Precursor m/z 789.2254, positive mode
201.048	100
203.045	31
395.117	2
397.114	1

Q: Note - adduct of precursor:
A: [2M+H]+
Q: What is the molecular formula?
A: C22H19ClN2O3
Q: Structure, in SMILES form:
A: NC(=O)c1ccc(OCC(=O)NC(c2ccccc2)c2ccc(Cl)cc2)cc1
Q: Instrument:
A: Bruker timsTOF Pro 2
Q: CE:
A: 40 eV
Q: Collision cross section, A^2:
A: 278.9
